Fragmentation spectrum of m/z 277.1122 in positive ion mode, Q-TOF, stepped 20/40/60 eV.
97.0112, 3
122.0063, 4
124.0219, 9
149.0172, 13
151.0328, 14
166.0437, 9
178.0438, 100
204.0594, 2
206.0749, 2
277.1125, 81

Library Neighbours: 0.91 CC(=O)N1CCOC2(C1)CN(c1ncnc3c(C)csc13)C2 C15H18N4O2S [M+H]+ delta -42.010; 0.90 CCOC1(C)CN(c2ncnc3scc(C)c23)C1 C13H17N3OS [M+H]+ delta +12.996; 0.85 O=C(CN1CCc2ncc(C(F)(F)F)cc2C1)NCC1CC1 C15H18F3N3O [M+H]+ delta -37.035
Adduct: [M+H]+
Candidate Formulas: C7H15F3N4O4 (+1.4 ppm), C13H16N4OS (+1.6 ppm), C8H16F4N4S (+6.3 ppm), C9H16N4O6 (-7.5 ppm); 24 CHNOPSFCl formulas within 10 ppm
Formula: C13H16N4OS
Fragments: 178.0438 C8H8N3S+; 166.0437 C7H8N3S+; 151.0328 C7H7N2S+; 149.0172 C7H5N2S+
Smiles: CCNC(=O)C1CN(c2ncnc3c(C)csc23)C1
